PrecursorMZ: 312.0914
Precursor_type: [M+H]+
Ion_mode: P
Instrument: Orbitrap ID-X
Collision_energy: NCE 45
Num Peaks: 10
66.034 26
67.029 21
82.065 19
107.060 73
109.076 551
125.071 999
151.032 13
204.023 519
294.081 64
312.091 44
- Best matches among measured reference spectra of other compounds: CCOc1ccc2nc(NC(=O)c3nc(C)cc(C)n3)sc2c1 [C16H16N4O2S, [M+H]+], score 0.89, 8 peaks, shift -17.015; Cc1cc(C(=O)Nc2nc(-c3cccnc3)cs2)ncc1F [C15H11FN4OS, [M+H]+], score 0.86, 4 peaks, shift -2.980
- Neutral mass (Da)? 311.0841
- Candidate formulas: C15H13N5OS (+0.1 ppm), C11H18FNO6S (+0.8 ppm), C12H20ClFNO3P (-3.9 ppm), C10H8F3N9 (-4.3 ppm); 24 CHNOPSFCl formulas within 5 ppm
- From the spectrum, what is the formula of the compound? C15H13N5OS
- For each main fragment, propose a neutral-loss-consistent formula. 294.081 C15H12N5S+, 204.023 C9H6N3OS+, 109.076 C6H9N2+, 107.060 C6H7N2+
- Substructures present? amide, pyridine, thiazole, pyrimidine
- Resolved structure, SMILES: c1(-c2ccccn2)csc(NC(=O)c2nc(C)cc(C)n2)n1
